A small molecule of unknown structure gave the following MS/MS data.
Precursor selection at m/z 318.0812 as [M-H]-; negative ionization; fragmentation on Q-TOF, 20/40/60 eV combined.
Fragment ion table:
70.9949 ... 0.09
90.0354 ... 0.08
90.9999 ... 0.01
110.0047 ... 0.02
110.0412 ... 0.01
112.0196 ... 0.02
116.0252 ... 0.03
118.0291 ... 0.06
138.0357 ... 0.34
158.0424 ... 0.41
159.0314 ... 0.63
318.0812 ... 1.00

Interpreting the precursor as [M-H]- gives M = 318.0812 + 1.0073, i.e. 319.0885 Da.
Elemental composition C14H11F2N5O2 (+1.2 ppm, RDBE 11), picked from 57 formulas within 10 ppm.
Breaking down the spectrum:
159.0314 C7H3N4O-, loss of C7H7F2NO
158.0424 C7H6F2NO-, loss of C7H4N4O
138.0357 C7H5FNO-, loss of C7H5FN4O
118.0291 C7H4NO-, loss of C7H6F2N4O
90.0354 C6H4N-, loss of C8H6F2N4O2
Pieces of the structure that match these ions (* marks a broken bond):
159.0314 *C(=O)Nc1ccn2nccc2n1
158.0424 *c1oc(C2CC2)nc1C(F)F
The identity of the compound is O=C(Nc1ccn2nccc2n1)c1oc(C2CC2)nc1C(F)F, formula C14H11F2N5O2.
